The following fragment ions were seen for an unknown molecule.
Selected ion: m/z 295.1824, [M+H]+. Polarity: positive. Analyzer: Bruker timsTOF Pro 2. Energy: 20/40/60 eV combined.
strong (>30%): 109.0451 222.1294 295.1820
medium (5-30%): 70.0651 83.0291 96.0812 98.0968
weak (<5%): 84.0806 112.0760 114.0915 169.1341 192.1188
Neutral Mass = 294.1744
Precursor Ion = C16H24FN2O2+
Fragments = 222.1294 C13H17FNO+; 109.0451 C7H6F+; 98.0968 C6H12N+
Diagnostic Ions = 109.0451 = fluorobenzyl
Formula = C16H23FN2O2
Rdbe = 6
Groups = amide, tertiary amine, benzene ring, piperidine, aryl fluoride
Smiles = CNC(=O)CCN1CCCC(OCc2ccccc2F)C1
Name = 3-[(3S)-3-[(2-fluorophenyl)methoxy]piperidin-1-yl]-N-methylpropanamide
